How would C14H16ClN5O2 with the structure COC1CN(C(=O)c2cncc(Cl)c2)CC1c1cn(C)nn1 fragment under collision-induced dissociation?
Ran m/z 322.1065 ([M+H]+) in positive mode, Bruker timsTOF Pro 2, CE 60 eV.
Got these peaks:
75.010   3% <C5HN+>; 76.018   34% <C5H2N+>; 80.049   3% <C5H6N+>; 84.984   4%; 94.066   3%; 107.061   4% <C6H7N2+>; 111.996   100% <C5H3ClN+>; 121.077   3% <C7H9N2+>; 139.991   8% <C6H3ClNO+>
CCS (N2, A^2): 174.6
